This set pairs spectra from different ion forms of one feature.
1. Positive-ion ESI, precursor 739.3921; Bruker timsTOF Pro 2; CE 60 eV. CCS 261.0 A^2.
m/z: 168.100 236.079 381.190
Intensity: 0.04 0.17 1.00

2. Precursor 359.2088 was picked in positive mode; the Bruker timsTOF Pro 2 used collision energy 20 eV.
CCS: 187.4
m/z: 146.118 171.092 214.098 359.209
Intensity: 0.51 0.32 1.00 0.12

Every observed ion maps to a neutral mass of 358.2014 from 739.3921 as [2M+Na]+; 358.2015 from 359.2088 as [M+H]+.
FORMULA	C19H26N4O3
FRAGMENTS	from the [M+H]+ precursor, 214.098 C12H12N3O+; 171.092 C11H11N2+; 146.118 C7H16NO2+
SMILES	CCOCC1CN(C(=O)NCc2ccccc2-n2ccc(C)n2)CCO1
